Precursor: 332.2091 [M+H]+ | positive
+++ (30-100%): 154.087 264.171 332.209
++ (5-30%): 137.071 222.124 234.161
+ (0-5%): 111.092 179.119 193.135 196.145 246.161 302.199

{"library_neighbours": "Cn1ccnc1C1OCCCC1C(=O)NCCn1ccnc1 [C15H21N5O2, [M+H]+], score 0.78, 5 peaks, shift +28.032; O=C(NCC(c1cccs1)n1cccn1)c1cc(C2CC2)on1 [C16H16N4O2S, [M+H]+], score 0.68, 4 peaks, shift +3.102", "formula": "C17H25N5O2", "precursor_ion": "C17H26N5O2+", "fragments": "264.171 C14H22N3O2+; 234.161 C13H20N3O+; 222.124 C11H16N3O2+; 196.145 C10H18N3O+; 179.119 C10H15N2O+; 154.087 C8H12NO2+; 137.071 C7H9N2O+; 111.092 C6H11N2+", "name": "4-(1H-imidazol-1-yl)-N-[(2R,3S)-2-(1,3,5-trimethyl-1H-pyrazol-4-yl)oxolan-3-yl]butanamide", "smiles": "Cc1c(C2OCCC2NC(=O)CCCn2ccnc2)c(C)nn1C", "instrument": "Bruker timsTOF Pro 2", "collision_energy": "20 eV", "ccs": "170.7"}
